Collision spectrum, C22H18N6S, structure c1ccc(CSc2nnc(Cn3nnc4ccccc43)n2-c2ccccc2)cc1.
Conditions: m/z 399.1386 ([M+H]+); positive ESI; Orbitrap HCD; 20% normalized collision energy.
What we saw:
Strong [over 30%]: 91.0540 210.1025 399.1384
Medium [5 to 30%]: 148.0754 190.0432 280.0869 281.0981 371.1319
